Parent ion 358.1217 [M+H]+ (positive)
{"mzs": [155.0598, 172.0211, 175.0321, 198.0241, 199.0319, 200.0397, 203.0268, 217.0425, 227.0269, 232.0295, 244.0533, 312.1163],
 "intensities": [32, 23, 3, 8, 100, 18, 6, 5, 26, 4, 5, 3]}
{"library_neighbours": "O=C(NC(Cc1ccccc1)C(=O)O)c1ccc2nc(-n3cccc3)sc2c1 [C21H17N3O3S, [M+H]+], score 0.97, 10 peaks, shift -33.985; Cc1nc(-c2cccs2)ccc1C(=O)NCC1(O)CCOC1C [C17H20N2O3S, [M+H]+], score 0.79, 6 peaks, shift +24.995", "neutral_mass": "357.1147", "candidate_formulas": "C18H19N3O3S (-0.8 ppm), C13H20ClN7OS (+1.6 ppm), C11H19N9OS2 (-2.7 ppm); 42 CHNOPSFCl formulas within 5 ppm", "formula": "C18H19N3O3S", "precursor_ion": "C18H20N3O3S+", "fragments": "227.0269 C12H7N2OS+; 200.0397 C11H8N2S+; 199.0319 C11H7N2S+", "class": "Amino acids, peptides, and analogues", "smiles": "CCC(C)C(NC(=O)c1ccc2nc(-n3cccc3)sc2c1)C(=O)O", "name": "N-{[2-(1H-Pyrrol-1-yl)-1,3-benzothiazol-6-yl]carbonyl}-L-isoleucine", "instrument": "Orbitrap ID-X", "collision_energy": "NCE 60%"}
